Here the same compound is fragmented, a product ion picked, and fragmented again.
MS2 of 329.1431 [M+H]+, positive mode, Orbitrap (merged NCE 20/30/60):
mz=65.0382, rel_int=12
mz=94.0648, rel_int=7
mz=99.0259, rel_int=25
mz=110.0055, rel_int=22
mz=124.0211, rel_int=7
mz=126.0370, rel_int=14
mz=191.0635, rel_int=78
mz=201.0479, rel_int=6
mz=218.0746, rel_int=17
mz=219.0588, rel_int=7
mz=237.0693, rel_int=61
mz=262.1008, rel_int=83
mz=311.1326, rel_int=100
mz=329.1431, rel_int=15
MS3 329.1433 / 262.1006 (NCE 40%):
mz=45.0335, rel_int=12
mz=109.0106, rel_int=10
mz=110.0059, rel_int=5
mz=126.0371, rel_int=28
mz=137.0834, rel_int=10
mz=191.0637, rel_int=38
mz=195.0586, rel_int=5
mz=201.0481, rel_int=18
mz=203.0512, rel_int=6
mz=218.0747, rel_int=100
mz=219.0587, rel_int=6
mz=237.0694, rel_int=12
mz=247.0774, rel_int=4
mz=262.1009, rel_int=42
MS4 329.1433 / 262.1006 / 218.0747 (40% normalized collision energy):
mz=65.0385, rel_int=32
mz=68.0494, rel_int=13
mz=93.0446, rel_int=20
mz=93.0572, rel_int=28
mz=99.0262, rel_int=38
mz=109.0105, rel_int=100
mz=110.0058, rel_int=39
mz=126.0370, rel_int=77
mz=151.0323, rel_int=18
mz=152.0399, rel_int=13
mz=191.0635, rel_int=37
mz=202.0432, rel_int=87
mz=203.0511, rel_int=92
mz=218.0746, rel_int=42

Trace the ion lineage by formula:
C17H21N4OS+, minus C4H5N gives C13H16N3OS+, minus C2H4O gives C11H12N3S+
- Formula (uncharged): C17H20N4OS
- Report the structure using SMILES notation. CC(C)c1sc(-n2cccc2)nc1C(=O)NCCn1cccc1
